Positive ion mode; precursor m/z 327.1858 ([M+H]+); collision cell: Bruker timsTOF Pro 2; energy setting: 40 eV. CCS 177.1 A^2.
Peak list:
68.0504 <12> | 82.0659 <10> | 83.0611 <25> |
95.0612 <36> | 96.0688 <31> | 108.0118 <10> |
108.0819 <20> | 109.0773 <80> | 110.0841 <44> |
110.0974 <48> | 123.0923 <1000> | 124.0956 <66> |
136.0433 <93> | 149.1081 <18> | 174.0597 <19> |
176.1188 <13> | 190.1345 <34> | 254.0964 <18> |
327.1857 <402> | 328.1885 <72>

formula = C15H26N4O2S
smiles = CCN(CC)S(=O)(=O)N1C2CCC1CC(c1ccnn1C)C2
